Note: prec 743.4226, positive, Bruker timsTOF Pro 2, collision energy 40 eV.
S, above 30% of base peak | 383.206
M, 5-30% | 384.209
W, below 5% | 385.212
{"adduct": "[2M+Na]+", "neutral_mass": "360.2161", "formula": "C19H28N4O3"}
